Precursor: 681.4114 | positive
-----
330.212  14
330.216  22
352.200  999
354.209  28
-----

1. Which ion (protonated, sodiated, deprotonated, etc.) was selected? [2M+Na]+
2. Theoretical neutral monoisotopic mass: 329.2103
3. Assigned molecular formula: C19H27N3O2
4. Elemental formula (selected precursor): C38H54N6NaO4+
5. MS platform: Bruker timsTOF Pro 2
6. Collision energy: 20 eV
7. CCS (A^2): 271.8
